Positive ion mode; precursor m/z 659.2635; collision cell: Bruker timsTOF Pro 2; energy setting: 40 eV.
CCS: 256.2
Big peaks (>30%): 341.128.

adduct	[2M+Na]+
formula	C17H19FN2O3
